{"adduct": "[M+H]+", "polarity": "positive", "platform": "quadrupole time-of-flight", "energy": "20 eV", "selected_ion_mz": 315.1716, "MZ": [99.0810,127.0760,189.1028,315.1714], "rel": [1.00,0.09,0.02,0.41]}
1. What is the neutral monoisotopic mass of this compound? 314.1630
2. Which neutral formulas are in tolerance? C15H23FN2O4 (+0.4 ppm), C16H27O4P (-1.2 ppm), C16H19FN6 (-3.8 ppm), C18H22N2O3 (+4.1 ppm), C15H26N2O3S (-6.7 ppm); 36 CHNOPSFCl formulas within 10 ppm
3. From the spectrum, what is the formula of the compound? C18H22N2O3
4. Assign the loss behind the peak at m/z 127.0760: C11H12N2O
5. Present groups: amide; nitrile; benzene ring; morpholine
6. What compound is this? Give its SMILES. CC1(C(=O)N2CCOC(c3cccc(C#N)c3)C2)CCCOC1
